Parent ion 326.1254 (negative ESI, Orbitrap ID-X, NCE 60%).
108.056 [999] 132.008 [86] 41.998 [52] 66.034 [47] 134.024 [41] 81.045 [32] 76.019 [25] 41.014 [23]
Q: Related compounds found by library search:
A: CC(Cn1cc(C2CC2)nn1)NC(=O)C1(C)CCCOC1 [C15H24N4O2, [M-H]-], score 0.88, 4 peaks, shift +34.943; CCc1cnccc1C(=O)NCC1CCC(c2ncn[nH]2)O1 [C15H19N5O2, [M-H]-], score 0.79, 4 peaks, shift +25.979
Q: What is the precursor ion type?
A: [M-H]-
Q: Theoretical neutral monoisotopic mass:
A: 327.1331
Q: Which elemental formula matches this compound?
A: C16H17N5O3
Q: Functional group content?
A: urea; benzene ring
Q: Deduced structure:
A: O=C(Nc1ccc2c(c1)OCO2)N1CC(n2cc(C3CC3)nn2)C1
